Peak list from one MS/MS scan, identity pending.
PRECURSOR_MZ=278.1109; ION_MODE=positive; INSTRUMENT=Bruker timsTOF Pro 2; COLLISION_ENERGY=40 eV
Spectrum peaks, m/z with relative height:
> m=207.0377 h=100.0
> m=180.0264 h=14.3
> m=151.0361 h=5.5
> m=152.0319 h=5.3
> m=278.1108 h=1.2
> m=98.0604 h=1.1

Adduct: [M+H]+
Formula: C14H13F2N3O
Smiles: O=C(c1c[nH]nc1-c1c(F)cccc1F)N1CCCC1
Name: 3-(2,6-difluorophenyl)-4-(pyrrolidine-1-carbonyl)-1H-pyrazole
